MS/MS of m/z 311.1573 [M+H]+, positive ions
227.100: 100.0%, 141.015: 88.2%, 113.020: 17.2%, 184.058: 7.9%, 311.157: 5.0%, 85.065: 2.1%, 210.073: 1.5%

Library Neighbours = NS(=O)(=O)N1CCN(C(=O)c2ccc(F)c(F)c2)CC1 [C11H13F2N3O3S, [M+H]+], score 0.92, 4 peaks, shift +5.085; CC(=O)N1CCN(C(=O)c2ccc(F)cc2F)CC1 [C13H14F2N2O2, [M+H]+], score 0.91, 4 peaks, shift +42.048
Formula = C16H20F2N2O2
Fragments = 227.100 C11H13F2N2O+; 141.015 C7H3F2O+; 113.020 C6H3F2+
Smiles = CCC(C)C(=O)N1CCN(C(=O)c2ccc(F)cc2F)CC1
Instrument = Bruker timsTOF Pro 2
Collision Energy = 20/40/60 eV combined
Ccs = 173.3
